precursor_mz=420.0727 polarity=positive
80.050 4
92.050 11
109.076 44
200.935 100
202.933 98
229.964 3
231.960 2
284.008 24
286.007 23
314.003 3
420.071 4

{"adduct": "[M+H]+", "formula": "C19H19BrFN3O2", "precursor_ion": "C19H20BrFN3O2+", "smiles": "c1(F)cc(Br)ccc1C(=O)N1CCC(C(=O)NCc2cccnc2)CC1", "instrument": "Bruker timsTOF Pro 2", "collision_energy": "40 eV", "ccs": "185.3"}
